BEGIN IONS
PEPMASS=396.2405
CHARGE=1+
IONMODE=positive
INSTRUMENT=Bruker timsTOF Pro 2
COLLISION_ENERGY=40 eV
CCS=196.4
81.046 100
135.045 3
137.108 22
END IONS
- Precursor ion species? [M+H]+
- Molecular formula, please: C22H29N5O2
- PRECURSOR_FORMULA: C22H30N5O2+
- Canonical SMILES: COc1ccccc1-c1nc(C2CCN(Cc3cnn(C(C)(C)C)c3)CC2)no1
